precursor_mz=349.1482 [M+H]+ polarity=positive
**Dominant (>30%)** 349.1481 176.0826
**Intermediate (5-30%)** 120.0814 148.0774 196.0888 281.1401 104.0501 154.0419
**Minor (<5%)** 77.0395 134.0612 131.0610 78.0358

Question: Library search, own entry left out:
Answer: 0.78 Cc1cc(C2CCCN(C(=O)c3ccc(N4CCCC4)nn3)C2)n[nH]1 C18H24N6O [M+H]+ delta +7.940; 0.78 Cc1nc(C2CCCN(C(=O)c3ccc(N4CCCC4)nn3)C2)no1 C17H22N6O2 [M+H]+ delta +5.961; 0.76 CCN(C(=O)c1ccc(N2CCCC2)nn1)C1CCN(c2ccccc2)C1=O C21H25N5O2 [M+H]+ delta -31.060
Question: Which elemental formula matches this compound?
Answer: C17H18F2N4O2
Question: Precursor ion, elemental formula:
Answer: C17H19F2N4O2+
Question: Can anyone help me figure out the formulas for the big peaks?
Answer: 281.1401 C16H17N4O+
Question: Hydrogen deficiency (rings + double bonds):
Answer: 10
Question: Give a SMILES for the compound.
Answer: Cc1cccc(OC(F)F)c1NC(=O)c1ccc(N2CCCC2)nn1
Question: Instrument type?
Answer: Bruker timsTOF Pro 2
Question: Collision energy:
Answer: 20/40/60 eV combined
Question: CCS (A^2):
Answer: 185.5
